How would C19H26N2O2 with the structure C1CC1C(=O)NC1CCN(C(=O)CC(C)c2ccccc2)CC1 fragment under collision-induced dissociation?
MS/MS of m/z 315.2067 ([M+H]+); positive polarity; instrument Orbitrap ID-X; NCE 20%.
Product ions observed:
5-30% at m/z 84.0806, 105.0698, 247.1804, 315.2066.
above 30% of base peak at m/z 169.1334.
